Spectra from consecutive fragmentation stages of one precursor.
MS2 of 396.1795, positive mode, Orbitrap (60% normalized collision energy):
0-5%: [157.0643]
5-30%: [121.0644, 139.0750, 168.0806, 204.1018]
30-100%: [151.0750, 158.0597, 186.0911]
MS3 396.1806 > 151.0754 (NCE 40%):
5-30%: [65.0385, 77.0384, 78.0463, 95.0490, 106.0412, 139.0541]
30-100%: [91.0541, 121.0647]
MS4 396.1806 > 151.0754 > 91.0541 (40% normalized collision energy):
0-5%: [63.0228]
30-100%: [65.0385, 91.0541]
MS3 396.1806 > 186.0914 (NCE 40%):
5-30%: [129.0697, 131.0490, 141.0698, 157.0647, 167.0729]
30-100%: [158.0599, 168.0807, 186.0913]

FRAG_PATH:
C23H26NO5+ -(C14H15NO3)-> C9H11O2+ -(C2H4O2)-> C7H7+
C23H26NO5+ -(C11H14O4)-> C12H12NO+
1. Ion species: [M+H]+
2. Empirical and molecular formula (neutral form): C23H25NO5
3. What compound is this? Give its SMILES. c12ccccc1C1(CCCN(C(=O)CCc3ccc(OC)cc3OC)C1)OC2=O
